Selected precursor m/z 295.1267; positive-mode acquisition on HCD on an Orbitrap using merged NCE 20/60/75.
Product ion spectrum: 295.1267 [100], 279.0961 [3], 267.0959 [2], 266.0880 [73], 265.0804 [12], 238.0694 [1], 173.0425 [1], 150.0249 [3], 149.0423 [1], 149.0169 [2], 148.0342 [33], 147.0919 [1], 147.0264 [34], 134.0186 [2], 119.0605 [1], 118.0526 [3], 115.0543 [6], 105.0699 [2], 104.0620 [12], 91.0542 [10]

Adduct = [M+H]+
Neutral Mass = 294.1191
Precursor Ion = C18H19N2S+
Fragments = 266.0880 C16H14N2S+, 265.0804 C16H13N2S+, 104.0620 C8H8+, 91.0542 C7H7+
Formula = C18H18N2S
Groups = benzene ring, pyridine, thiazole
Smiles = CCCc1cc(-c2nc(-c3ccc(C)cc3)cs2)ccn1
Name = Fatostatin
